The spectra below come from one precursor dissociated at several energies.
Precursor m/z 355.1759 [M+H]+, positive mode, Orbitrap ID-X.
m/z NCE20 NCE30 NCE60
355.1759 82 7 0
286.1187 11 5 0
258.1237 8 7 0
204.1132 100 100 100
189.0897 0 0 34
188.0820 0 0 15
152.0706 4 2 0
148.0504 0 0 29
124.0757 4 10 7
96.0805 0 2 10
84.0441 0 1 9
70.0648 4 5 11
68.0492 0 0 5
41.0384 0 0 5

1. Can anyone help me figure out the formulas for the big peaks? 286.1187 C15H16N3O3+, 204.1132 C11H14N3O+, 189.0897 C10H11N3O+, 188.0820 C10H10N3O+, 148.0504 C7H6N3O+, 70.0648 C4H8N+
2. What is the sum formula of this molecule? C19H22N4O3
3. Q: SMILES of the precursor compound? CC1CCCc2cc(-c3noc(C4CC(=O)N(C5CC5)C4)n3)c(=O)[nH]c21
